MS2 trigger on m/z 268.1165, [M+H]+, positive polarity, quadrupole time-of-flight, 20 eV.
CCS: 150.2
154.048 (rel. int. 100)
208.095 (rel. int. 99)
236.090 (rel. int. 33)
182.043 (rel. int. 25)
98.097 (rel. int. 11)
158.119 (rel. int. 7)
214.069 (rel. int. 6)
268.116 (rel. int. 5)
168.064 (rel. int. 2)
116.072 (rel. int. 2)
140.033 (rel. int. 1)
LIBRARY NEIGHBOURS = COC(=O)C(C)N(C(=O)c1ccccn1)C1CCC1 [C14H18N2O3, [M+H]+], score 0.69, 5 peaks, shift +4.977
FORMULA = C11H16F3NO3
FRAGMENTS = 236.090 C10H13F3NO2+, 214.069 C7H11F3NO3+, 208.095 C9H13F3NO+, 182.043 C6H7F3NO2+, 158.119 C8H16NO2+, 154.048 C5H7F3NO+, 98.097 C6H12N+
SMILES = COC(=O)C(C)N(C(=O)CC(F)(F)F)C1CCC1
